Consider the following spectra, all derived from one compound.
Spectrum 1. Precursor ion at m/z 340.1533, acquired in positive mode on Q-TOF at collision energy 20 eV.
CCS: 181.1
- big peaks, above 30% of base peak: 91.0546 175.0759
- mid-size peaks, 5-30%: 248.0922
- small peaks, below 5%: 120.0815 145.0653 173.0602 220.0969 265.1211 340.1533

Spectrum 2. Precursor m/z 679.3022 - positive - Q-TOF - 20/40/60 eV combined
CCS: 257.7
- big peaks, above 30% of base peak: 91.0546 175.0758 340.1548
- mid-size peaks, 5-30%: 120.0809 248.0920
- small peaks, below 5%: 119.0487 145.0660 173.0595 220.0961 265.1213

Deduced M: 339.1460 from 340.1533 as [M+H]+, 339.1475 from 679.3022 as [2M+H]+.
Question: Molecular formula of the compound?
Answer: C20H21NO4
Question: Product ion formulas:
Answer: from the [M+H]+ precursor, 248.0922 C13H14NO4+, 175.0759 C11H11O2+, 145.0653 C10H9O+, 120.0815 C8H10N+, 91.0546 C7H7+
Question: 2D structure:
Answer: O=C(O)CN(Cc1ccccc1)C(=O)c1cccc(C2CCOC2)c1
Question: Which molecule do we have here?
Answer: 2-{N-benzyl-1-[3-(oxolan-3-yl)phenyl]formamido}acetic acid
